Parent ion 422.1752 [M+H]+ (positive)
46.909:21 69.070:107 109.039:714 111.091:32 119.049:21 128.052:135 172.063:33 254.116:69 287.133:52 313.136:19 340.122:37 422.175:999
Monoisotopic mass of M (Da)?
421.1685
MolecularFormula:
C21H23N7OS
Which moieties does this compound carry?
amide, benzene ring, piperidine, imidazole, pyrazole
SMILES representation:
Cc1cccc(-c2nc3sc(N4CCCCC4)nn3c2NC(=O)c2ccnn2C)c1
Which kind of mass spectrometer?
Orbitrap ID-X
Energy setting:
merged NCE 20/45/60
